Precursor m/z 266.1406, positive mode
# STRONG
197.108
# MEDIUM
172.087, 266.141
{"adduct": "[M+H]+", "candidate_formulas": "C12H24FNS2 (-0.4 ppm), C15H15N5 (+2.2 ppm), C11H20FNO5 (+2.9 ppm), C7H19N7O2S (+4.6 ppm), C14H20ClN3 (-4.7 ppm); 13 CHNOPSFCl formulas within 10 ppm", "formula": "C15H15N5", "fragments": "197.108 C13H13N2+; 172.087 C10H10N3+", "smiles": "c1ccc(NCc2cccc(Cn3cncn3)c2)nc1", "instrument": "Bruker timsTOF Pro 2", "collision_energy": "20 eV", "ccs": "158.6"}
